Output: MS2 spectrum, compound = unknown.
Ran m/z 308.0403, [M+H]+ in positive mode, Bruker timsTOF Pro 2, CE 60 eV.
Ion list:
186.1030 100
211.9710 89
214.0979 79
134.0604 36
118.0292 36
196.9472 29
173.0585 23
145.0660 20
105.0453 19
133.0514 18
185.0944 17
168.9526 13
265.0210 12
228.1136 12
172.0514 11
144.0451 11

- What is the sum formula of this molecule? C13H14BrN3O
- Enter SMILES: c1c(-c2nnc3n2CCCC3)ccc(OC)c1Br
